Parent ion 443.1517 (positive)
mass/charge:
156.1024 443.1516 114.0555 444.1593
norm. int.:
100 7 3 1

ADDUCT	[M+Na]+
NEUTRAL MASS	420.1620
FORMULA	C23H24N4O2S
GROUPS	amide; thioether; benzene ring; morpholine
NAME	4-[(5,6-diphenyl-1,2,4-triazin-3-yl)sulfanyl]-1-(morpholin-4-yl)butan-1-one
SMILES	O=C(CCCSc1nnc(-c2ccccc2)c(-c2ccccc2)n1)N1CCOCC1
INSTRUMENT	Bruker timsTOF Pro 2
COLLISION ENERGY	40 eV
CCS	215.7
